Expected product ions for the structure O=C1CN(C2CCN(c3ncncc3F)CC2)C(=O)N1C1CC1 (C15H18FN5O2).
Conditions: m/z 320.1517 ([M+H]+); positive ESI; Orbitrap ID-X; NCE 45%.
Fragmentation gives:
>30%: [126.0461	180.0931]
5-30%: [68.0494	152.0618	179.0816	207.1130	320.1518]
<5%: [67.0542	178.0775]
